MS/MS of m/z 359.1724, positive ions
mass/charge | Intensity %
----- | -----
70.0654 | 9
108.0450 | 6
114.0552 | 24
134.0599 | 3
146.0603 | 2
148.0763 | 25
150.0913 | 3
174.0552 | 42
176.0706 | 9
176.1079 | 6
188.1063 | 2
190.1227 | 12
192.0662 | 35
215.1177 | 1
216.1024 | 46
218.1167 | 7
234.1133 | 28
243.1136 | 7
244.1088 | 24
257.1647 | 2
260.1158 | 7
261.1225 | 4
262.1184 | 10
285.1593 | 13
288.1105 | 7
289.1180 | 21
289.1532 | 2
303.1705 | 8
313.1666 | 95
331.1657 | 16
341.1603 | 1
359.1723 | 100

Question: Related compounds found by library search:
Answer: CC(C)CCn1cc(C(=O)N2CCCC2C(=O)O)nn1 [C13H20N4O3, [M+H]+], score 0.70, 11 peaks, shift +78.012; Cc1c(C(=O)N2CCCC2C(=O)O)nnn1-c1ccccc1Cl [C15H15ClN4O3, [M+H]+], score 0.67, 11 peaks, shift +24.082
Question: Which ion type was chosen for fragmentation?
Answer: [M+H]+
Question: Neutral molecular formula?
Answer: C18H22N4O4
Question: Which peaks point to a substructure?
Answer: 70.0654 = pyrrolinium (proline/pyrrolidine immonium)
Question: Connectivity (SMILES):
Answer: Cc1c(C(=O)N2CCCC2C(=O)O)nnn1-c1ccc(OC(C)C)cc1
Question: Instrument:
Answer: Bruker timsTOF Pro 2
Question: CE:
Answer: 20 eV
Question: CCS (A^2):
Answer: 193.4
